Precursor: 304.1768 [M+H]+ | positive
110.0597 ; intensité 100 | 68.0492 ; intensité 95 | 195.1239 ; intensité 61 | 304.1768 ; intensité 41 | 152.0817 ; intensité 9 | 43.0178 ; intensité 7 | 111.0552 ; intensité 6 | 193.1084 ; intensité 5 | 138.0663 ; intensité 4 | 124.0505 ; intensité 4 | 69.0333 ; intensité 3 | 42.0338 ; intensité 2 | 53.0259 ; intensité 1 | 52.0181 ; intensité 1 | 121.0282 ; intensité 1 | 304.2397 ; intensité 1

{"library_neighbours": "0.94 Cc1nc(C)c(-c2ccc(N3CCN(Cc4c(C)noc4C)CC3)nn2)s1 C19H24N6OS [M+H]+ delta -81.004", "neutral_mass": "303.1695", "candidate_formulas": "C15H21N5O2 (0.0 ppm), C7H23ClFN9O (-1.0 ppm), C12H25ClF3N3 (+2.0 ppm), C10H22ClN9 (+2.8 ppm), C10H24F3N5S (-3.1 ppm); 9 CHNOPSFCl formulas within 5 ppm", "formula": "C15H21N5O2", "fragments": "195.1239 C9H15N4O+; 193.1084 C9H13N4O+; 152.0817 C7H10N3O+; 138.0663 C6H8N3O+; 124.0505 C5H6N3O+; 111.0552 C5H7N2O+; 110.0597 C6H8NO+; 68.0492 C4H6N+", "smiles": "c1(C)onc(C)c1CN1CCN(c2cc(OC)ncn2)CC1", "instrument": "Orbitrap ID-X", "collision_energy": "merged NCE 20/30/60"}
